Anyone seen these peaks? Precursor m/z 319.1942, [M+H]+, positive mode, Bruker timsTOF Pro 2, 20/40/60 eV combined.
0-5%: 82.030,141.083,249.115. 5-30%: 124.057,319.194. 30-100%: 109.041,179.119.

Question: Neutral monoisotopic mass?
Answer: 318.1856
Question: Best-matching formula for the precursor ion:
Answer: C17H24FN4O+
Question: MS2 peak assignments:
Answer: 179.119 C10H15N2O+, 141.083 C7H10FN2+, 124.057 C7H7FN+, 109.041 C5H5N2O+
Question: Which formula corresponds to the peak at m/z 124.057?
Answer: C7H7FN+
Question: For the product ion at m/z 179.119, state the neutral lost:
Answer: C7H9FN2
Question: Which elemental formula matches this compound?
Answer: C17H23FN4O
Question: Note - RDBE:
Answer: 8
Question: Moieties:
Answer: amide; pyridine; pyrazole; aryl fluoride
Question: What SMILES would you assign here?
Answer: CCC(CC)n1ncc(C(=O)NC(C)c2ncccc2F)c1C
